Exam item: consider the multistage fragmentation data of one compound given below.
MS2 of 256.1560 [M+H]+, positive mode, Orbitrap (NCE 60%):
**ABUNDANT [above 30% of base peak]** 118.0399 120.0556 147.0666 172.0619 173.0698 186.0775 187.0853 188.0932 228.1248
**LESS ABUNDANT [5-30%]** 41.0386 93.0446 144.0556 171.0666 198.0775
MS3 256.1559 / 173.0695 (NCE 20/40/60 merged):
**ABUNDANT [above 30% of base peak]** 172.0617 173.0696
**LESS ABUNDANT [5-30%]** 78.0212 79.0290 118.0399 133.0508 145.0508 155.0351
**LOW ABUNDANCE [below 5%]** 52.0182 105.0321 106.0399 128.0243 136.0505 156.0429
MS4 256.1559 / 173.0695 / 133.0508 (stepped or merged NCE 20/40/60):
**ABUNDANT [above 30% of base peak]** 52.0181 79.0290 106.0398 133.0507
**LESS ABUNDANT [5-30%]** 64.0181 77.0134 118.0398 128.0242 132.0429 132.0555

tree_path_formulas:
C14H18N5+, minus C6H11 gives C8H7N5+, minus C2H2N gives C6H5N4+
1. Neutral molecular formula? C14H17N5
2. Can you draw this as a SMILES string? Cc1nn(C)c2nc(NCC3CCC3)c(C#N)cc12
